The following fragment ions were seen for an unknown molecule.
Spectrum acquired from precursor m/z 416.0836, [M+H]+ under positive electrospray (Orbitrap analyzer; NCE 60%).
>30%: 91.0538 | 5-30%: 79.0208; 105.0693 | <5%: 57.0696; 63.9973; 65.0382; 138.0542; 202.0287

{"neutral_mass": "415.0757", "precursor_ion": "C20H19ClN3O3S+", "fragments": "91.0538 C7H7+", "diagnostic_ions": "91.0538 = benzyl/tropylium", "formula": "C20H18ClN3O3S", "rdbe": "13", "groups": "amide, methoxy, thioether, benzene ring, pyrimidine, aryl chloride", "smiles": "COc1ccc(NC(=O)c2nc(SCc3ccccc3)ncc2Cl)c(OC)c1"}
